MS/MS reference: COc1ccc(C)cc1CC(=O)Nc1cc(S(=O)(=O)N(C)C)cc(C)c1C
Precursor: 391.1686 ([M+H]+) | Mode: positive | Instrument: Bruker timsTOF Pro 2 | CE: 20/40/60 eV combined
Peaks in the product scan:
m/z (Th);Intensity;ion
77.039;5;C6H5+
79.055;6;C6H7+
105.070;40;C8H9+
120.081;5;C8H10N+
134.097;11;C9H12N+
135.081;100;C9H11O+
208.113;6;
224.108;19;
229.101;16;
239.131;22;
254.155;12;C17H20NO+
391.170;24;C20H27N2O4S+
